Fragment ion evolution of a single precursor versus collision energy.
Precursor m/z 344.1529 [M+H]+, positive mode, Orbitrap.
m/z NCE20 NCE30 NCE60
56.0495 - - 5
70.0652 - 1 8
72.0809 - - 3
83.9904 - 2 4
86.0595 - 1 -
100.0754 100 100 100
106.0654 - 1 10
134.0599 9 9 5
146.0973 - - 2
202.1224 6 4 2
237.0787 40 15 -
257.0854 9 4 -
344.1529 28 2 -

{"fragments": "100.0754 C5H10NO+", "formula": "C17H21N5OS", "smiles": "CCC(c1ccccc1)c1nn2c(CN3CCOCC3)nnc2s1"}
